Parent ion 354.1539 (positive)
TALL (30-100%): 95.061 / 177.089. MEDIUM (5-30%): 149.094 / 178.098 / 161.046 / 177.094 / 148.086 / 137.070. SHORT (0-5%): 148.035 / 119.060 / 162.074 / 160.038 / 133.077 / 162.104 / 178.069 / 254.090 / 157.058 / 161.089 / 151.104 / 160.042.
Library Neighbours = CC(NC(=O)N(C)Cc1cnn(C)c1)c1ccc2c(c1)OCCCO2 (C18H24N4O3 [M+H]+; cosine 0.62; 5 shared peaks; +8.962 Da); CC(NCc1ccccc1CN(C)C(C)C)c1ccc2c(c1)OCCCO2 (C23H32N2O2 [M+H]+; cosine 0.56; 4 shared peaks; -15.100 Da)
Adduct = [M+H]+
Candidate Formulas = C16H18F3N5O (+0.8 ppm), C10H20FN7O6 (+2.0 ppm), C15H23ClF3N3O (-4.4 ppm), C18H27NO2S2 (-4.8 ppm), C9H23F3N5O4P (+7.5 ppm); 55 CHNOPSFCl formulas within 10 ppm
Formula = C16H18F3N5O
Fragments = 178.098 C9H12N3O+; 148.086 C8H10N3+; 95.061 C5H7N2+
Name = (5R,6S)-6-(1-methyl-1H-pyrazol-4-yl)-5-({[3-(trifluoromethyl)pyridin-2-yl]methyl}amino)piperidin-2-one
Smiles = Cn1cc(C2NC(=O)CCC2NCc2ncccc2C(F)(F)F)cn1
Instrument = Bruker timsTOF Pro 2
Collision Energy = 40 eV
Ccs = 174.6
